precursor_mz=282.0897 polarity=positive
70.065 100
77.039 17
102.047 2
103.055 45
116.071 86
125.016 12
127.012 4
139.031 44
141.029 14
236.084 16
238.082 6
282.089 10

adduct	[M+H]+
candidate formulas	C14H16ClNO3 (+2.0 ppm), C13H16NO4P (+2.6 ppm), C6H14F3N3O6 (-3.7 ppm), C12H13ClFN5 (-6.9 ppm), C17H12FNO2 (-9.9 ppm); 33 CHNOPSFCl formulas within 10 ppm
formula	C14H16ClNO3
fragments	116.071 C5H10NO2+; 103.055 C8H7+; 70.065 C4H8N+
groups	carboxylic acid, amide, benzene ring, pyrrolidine, aryl chloride
smiles	O=C(O)C1CCCN1C(=O)CCc1cccc(Cl)c1
instrument	Bruker timsTOF Pro 2
collision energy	20/40/60 eV combined
ccs	157.2
